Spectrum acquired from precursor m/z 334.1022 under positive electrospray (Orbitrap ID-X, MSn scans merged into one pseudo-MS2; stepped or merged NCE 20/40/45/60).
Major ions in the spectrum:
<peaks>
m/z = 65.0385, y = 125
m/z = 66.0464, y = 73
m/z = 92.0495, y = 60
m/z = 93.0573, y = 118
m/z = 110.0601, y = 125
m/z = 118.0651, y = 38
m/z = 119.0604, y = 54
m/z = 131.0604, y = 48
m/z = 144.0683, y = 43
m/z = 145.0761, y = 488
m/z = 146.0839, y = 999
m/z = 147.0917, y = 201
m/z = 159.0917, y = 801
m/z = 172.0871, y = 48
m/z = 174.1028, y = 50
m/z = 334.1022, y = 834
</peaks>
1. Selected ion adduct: [M+H]+
2. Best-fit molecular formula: C16H16FN3O2S
3. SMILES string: Cc1ccn2cc(CCNS(=O)(=O)c3ccc(F)cc3)nc2c1
